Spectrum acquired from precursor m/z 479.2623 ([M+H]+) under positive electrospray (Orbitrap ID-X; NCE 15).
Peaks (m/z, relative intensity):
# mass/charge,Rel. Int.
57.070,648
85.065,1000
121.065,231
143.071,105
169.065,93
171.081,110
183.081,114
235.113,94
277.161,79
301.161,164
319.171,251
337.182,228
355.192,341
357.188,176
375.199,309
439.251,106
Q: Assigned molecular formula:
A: C27H36F2O5
Q: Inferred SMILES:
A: CC1CC2C3CC(F)C4=CC(=O)C=CC4(C)C3(F)C(O)CC2(C)C1C(=O)COC(=O)CCCC
Q: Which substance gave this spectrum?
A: diflucortolone valerate
